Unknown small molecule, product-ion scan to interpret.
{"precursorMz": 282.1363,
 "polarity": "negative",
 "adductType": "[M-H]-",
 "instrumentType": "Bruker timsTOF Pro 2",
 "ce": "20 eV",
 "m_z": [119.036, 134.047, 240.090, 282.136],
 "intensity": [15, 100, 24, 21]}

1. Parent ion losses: C3H6 (propene) to 240.090
2. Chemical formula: C15H17N5O
3. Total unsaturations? 10
4. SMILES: O(c1ccccc1CNc1ccc2nncn2n1)C(C)C
5. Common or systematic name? N-{[2-(propan-2-yloxy)phenyl]methyl}-[1,2,4]triazolo[4,3-b]pyridazin-6-amine
